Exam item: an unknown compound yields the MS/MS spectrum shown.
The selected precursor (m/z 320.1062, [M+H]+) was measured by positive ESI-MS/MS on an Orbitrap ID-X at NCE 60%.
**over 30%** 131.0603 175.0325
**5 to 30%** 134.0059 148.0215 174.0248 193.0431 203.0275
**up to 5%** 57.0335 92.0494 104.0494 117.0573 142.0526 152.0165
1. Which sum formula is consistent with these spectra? C15H17N3O3S
2. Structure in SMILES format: c1cc(Nc2nccs2)cc(C(=O)NCC2COCCO2)c1
